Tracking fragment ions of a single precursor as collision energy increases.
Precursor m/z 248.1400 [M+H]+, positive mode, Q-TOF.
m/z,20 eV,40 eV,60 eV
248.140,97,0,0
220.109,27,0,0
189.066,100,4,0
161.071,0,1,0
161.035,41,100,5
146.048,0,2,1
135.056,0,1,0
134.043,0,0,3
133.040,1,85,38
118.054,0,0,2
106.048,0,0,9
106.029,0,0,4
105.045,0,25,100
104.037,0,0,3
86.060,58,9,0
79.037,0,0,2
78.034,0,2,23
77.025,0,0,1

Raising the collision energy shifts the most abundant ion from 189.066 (C10H9N2O2+) to 105.045 (C6H5N2+).
Question: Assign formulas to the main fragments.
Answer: 220.109 C11H14N3O2+; 189.066 C10H9N2O2+; 161.035 C8H5N2O2+; 133.040 C7H5N2O+; 105.045 C6H5N2+; 86.060 C4H8NO+
Question: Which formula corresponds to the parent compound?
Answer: C13H17N3O2
Question: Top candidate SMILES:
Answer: CCOc1nc2cc(C(=O)N(C)CC)ccc2[nH]1
